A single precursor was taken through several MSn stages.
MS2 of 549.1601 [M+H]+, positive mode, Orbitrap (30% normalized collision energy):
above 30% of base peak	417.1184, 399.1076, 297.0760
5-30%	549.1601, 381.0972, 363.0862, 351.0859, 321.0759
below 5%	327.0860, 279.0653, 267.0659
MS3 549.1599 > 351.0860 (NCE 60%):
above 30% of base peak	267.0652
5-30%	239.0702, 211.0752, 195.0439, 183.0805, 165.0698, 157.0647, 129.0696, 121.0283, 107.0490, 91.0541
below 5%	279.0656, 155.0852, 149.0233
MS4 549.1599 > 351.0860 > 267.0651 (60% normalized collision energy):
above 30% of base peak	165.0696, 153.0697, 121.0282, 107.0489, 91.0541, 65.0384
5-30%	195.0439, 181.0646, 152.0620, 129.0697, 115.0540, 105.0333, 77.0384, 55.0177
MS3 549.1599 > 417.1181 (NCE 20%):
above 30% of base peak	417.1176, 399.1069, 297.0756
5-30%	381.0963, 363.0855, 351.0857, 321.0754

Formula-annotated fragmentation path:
C26H29O13+ -(C6H14O7)-> C20H15O6+ -(C4H4O2)-> C16H11O4+
C26H29O13+ -(C5H8O4)-> C21H21O9+
1. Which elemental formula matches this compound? C26H28O13
2. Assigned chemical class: Isoflavonoids
3. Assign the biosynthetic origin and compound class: Shikimates and Phenylpropanoids; Isoflavonoids
4. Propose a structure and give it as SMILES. O=c1c(-c2ccc(O)cc2)coc2c(C3OC(COC4OCC(O)C(O)C4O)C(O)C(O)C3O)c(O)ccc12
5. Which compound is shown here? Puerarin 6''-O-xyloside
6. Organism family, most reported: Fabaceae
